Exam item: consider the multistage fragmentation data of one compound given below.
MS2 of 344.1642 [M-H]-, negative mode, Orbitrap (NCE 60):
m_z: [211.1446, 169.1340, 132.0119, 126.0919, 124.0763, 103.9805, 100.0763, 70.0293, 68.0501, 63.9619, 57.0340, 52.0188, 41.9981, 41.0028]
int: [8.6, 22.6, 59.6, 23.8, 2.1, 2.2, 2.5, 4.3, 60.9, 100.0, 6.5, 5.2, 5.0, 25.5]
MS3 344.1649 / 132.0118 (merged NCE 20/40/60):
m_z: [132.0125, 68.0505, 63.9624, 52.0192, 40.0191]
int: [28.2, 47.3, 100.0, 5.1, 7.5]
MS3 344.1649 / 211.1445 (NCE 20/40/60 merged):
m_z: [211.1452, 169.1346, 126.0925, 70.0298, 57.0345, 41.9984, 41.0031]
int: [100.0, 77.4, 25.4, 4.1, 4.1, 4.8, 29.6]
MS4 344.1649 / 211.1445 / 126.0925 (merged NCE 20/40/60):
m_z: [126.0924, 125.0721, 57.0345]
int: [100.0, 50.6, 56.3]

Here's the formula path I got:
C15H26N3O4S-, minus C11H20N2O2 gives C4H6NO2S-
C15H26N3O4S-, minus C4H7NO2S gives C11H19N2O2-, minus C4H7NO gives C7H12NO-
formula	C15H27N3O4S
smiles	CC(C)N1C(=O)CN(C(=O)CC2(C)CCS(=O)(=O)N2)CC1(C)C
